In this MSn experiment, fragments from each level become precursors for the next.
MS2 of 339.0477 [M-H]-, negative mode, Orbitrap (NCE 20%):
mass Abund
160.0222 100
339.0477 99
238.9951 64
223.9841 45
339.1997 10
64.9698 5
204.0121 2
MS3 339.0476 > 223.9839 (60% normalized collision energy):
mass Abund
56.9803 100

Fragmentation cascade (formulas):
C14H15N2O4S2- -(C5H9NO2)-> C9H6NO2S2-
Determine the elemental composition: C14H16N2O4S2. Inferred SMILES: CC(C)C(NS(=O)(=O)c1cnc(-c2ccccc2)s1)C(=O)O.
